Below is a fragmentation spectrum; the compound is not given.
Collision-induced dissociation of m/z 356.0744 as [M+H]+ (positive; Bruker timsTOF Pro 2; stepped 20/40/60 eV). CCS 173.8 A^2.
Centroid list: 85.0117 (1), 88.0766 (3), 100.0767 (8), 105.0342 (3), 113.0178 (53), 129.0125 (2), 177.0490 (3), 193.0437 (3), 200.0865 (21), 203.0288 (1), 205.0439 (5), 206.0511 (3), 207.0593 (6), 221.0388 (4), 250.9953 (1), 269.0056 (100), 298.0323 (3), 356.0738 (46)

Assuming [M+H]+, what neutral mass results? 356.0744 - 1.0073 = 355.0671 Da.
Of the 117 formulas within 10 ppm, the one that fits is C14H17N3O4S2 (+3.0 ppm, RDBE 8).
Major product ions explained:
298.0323 C11H12N3O3S2+, loss of C3H6O
269.0056 C10H9N2O3S2+, loss of C4H9NO
207.0593 C10H11N2OS+, loss of C4H7NO3S
206.0511 C10H10N2OS+, loss of C4H8NO3S
205.0439 C10H9N2OS+, loss of C4H9NO3S
193.0437 C9H9N2OS+, loss of C5H9NO3S
113.0178 C4H5N2S+, loss of C10H13NO4S
We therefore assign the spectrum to Cc1nnc(COc2ccccc2S(=O)(=O)N2CC(CO)C2)s1, a compound of formula C14H17N3O4S2.
